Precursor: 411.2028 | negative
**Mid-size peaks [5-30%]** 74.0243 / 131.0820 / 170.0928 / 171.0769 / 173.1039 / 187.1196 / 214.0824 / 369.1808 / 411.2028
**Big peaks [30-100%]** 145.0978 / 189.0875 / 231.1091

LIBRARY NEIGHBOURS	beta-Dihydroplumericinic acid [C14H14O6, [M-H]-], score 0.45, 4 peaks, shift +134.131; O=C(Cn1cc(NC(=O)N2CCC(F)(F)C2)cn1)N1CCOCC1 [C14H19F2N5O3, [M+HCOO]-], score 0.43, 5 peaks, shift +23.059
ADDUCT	[M-H]-
NEUTRAL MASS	412.2111
FORMULA	C22H28N4O4
PRECURSOR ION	C22H27N4O4-
SMILES	NC(N)=NCCCC(NC(=O)COCC(c1ccccc1)c1ccccc1)C(=O)O
INSTRUMENT	Orbitrap ID-X
COLLISION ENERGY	30% (normalized)
